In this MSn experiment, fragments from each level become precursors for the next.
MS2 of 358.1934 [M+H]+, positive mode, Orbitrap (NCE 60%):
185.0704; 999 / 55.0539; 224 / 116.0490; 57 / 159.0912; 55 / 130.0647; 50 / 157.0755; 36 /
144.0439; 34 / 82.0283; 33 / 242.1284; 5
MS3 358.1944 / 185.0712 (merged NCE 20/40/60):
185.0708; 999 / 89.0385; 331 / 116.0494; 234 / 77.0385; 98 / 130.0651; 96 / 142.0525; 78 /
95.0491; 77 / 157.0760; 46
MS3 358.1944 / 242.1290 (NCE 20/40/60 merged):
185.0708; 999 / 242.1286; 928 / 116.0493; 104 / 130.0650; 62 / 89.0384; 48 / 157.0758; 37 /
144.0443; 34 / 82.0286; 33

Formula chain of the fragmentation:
C20H28N3OS+, minus C9H19NS gives C11H9N2O+
C20H28N3OS+, minus C6H12S gives C14H16N3O+
Formula: C20H27N3OS
Smiles: C1CCCCC1SCCCNC(=O)c1cc(C)nn1-c1ccccc1
Name: N-[3-(CYCLOHEXYLSULFANYL)PROPYL]-3-METHYL-1-PHENYL-1H-PYRAZOLE-5-CARBOXAMIDE
